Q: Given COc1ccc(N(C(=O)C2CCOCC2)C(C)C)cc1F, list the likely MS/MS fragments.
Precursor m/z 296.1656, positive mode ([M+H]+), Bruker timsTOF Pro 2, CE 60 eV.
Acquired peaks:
```text
pic 178.067 / 5 <C10H9FNO+>
pic 154.066 / 5 <C8H9FNO+>
pic 153.022 / 15
pic 152.052 / 7 <C8H7FNO+>
pic 149.064 / 5 <C9H8FN+>
pic 148.057 / 8 <C9H7FN+>
pic 142.067 / 8 <C7H9FNO+>
pic 140.051 / 100 <C7H7FNO+>
pic 127.043 / 29
pic 126.035 / 17
pic 125.040 / 5 <C7H6FO+>
pic 125.028 / 7
pic 113.040 / 17 <C6H6FO+>
pic 111.048 / 23 <C6H6FN+>
pic 110.040 / 6 <C6H5FN+>
pic 106.029 / 25 <C6H4NO+>
pic 85.065 / 6 <C5H9O+>
pic 80.013 / 17
pic 78.034 / 6 <C5H4N+>
pic 67.054 / 18 <C5H7+>
```
Ion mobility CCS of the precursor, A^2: 167.2
